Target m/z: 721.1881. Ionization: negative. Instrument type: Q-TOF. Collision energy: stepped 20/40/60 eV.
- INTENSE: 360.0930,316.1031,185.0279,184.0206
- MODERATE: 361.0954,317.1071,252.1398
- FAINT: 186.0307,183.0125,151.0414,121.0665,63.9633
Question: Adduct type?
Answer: [2M-H]-
Question: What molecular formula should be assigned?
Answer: C18H19NO5S
Question: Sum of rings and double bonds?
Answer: 10
Question: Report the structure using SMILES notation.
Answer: COc1cccc(CS(=O)(=O)N2CCC(C(=O)O)c3ccccc32)c1
